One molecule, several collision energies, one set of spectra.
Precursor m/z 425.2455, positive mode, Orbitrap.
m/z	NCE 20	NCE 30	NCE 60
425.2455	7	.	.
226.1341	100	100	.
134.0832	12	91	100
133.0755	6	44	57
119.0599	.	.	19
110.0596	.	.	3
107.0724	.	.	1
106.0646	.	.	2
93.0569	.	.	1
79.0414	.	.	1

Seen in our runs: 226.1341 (C14H16N3+) tops the low-energy scan, 134.0832 (C8H10N2+) tops the high-energy scan.
ADDUCT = [M+H]+
FORMULA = C26H28N6
SMILES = c1ccc(CN(CCN(Cc2ccccn2)Cc2ccccn2)Cc2ccccn2)nc1
NAME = TPEN
